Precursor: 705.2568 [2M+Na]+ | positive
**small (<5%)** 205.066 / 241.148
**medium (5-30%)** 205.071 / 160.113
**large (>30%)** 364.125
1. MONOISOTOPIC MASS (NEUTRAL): 341.1351
2. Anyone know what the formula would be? C16H18F3N3O2
3. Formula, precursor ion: C32H36F6N6NaO4+
4. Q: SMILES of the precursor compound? CCN(CC1CC1)C(=O)c1ccc2[nH]c(=O)n(CC(F)(F)F)c2c1
5. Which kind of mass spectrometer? Bruker timsTOF Pro 2
6. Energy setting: stepped 20/40/60 eV
7. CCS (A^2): 253.6
